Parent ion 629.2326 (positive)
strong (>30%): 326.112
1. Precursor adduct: [2M+Na]+
2. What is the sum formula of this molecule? C15H17N3O4
3. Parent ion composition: C30H34N6NaO8+
4. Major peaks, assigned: 326.112 C15H17N3NaO4+
5. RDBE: 9
6. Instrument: Bruker timsTOF Pro 2
7. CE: 20 eV
8. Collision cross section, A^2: 233.0
